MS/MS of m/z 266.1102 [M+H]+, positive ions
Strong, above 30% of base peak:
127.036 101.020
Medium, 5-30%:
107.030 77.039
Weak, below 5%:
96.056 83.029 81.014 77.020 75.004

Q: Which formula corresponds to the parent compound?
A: C13H13F2N3O
Q: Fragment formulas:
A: 127.036 C7H5F2+; 96.056 C4H6N3+; 77.039 C6H5+
Q: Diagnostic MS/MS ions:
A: 77.039 = phenyl
Q: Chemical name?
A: N-{1-[(2,5-difluorophenyl)methyl]-4-methyl-1H-pyrazol-5-yl}acetamide
Q: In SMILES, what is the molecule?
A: CC(=O)Nc1c(C)cnn1Cc1cc(F)ccc1F
Q: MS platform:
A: Bruker timsTOF Pro 2
Q: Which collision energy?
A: 60 eV
Q: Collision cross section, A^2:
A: 156.0
